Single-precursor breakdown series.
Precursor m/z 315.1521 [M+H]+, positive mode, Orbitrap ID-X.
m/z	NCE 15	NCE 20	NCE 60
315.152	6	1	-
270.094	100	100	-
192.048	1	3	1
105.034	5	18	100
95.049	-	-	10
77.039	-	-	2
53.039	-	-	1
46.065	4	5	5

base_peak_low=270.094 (C16H16NOS+); base_peak_high=105.034 (C7H5O+)
Fragments	270.094 C16H16NOS+; 105.034 C7H5O+
Formula	C18H22N2OS
Smiles	CN(C)Cc1sc2c(c1NC(=O)c1ccccc1)CCCC2
